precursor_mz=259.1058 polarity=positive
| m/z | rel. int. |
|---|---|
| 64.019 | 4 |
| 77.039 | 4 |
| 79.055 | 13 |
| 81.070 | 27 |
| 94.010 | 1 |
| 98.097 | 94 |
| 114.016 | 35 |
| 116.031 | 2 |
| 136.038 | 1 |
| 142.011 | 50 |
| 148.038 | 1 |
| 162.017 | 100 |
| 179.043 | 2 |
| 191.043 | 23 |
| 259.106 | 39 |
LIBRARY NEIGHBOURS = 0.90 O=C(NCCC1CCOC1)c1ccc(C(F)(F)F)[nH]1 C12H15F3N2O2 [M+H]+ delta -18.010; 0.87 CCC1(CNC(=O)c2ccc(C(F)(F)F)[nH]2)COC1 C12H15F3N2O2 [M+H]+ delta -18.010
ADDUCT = [M+H-H2O]+
FORMULA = C12H15F3N2O2
SMILES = O=C(NCC1CCCC1O)c1ccc(C(F)(F)F)[nH]1
INSTRUMENT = Bruker timsTOF Pro 2
COLLISION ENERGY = 20/40/60 eV combined
CCS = 155.0
